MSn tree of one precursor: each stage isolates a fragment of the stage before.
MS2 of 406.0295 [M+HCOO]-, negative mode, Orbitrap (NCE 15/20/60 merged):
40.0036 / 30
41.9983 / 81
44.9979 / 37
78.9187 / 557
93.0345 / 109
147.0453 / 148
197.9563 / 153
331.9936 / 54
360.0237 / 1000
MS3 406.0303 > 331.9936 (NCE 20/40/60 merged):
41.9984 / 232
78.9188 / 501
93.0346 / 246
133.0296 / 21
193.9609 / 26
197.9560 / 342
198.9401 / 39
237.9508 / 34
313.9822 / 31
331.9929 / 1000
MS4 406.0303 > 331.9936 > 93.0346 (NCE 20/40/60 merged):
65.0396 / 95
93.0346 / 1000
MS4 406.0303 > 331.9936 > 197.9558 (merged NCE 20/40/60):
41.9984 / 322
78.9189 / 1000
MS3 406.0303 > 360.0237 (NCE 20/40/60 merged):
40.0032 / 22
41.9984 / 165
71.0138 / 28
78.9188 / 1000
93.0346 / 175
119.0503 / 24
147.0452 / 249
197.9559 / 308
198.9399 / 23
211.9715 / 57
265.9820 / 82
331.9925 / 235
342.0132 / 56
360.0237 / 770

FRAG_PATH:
C18H17BrNO5- -(C3H6O2)-> C15H11BrNO3- -(C9H6BrNO2)-> C6H5O-
C18H17BrNO5- -(C3H6O2)-> C15H11BrNO3- -(C8H6O2)-> C7H5BrNO-
C18H17BrNO5- -(CH2O2)-> C17H15BrNO3-
Question: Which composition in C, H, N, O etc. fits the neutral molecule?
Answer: C17H16BrNO3
Question: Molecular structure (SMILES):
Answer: O=C(NCC1(O)CCOc2ccccc21)c1cccc(Br)c1
